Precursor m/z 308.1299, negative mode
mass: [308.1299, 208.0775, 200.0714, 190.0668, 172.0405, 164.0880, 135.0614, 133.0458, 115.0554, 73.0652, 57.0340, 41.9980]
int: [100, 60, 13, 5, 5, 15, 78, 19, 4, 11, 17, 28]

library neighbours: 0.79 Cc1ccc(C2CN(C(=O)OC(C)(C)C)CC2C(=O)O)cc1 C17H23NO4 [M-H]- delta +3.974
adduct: [M-H]-
formula: C16H20FNO4
class: Phenylpyrrolidines
smiles: CC(C)(C)OC(=O)N1CC(C(=O)O)C(c2cccc(F)c2)C1
instrument: Orbitrap ID-X, MSn scans merged into one pseudo-MS2
collision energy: stepped or merged NCE 20/30/40/45/60
